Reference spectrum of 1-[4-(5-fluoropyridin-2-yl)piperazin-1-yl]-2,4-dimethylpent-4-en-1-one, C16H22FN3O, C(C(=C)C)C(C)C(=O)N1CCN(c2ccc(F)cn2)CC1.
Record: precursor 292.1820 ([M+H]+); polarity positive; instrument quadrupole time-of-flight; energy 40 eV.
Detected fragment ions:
69.070 49
83.086 696
96.025 25
113.051 21
137.053 25
139.067 999
154.123 41
165.083 80
180.093 36
182.109 370
